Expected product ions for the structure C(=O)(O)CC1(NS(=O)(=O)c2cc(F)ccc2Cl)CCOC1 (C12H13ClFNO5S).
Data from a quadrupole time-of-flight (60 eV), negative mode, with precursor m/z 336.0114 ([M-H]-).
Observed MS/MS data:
# Product m/z;Relative intensity
77.966;100.0
108.026;43.6
144.003;21.8
88.019;6.6
207.966;4.3
Collision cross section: 163.6
